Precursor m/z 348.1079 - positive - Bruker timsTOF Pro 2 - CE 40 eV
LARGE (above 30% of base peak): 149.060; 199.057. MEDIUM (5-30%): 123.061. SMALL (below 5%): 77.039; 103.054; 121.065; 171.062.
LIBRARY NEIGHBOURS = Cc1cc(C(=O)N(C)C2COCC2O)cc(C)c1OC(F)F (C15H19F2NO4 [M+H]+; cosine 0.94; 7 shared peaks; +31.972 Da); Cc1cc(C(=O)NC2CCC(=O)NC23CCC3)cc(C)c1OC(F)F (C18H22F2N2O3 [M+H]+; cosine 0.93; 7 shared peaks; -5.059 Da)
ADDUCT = [M+H]+
NEUTRAL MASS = 347.1003
FORMULA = C15H19F2NO4S
FRAGMENTS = 171.062 C9H9F2O+, 149.060 C9H9O2+, 123.061 C8H8F+, 121.065 C8H9O+, 103.054 C8H7+
SMILES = Cc1cc(C(=O)N2CCS(=O)(=O)C(C)C2)cc(C)c1OC(F)F
